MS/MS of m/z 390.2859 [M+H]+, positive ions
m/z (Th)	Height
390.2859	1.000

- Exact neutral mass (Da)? 389.2791
- Which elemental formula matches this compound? C21H35N5O2
- What's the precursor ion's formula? C21H36N5O2+
- Sum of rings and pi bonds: 7
- Instrument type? Orbitrap ID-X
- CE: 20% (normalized)
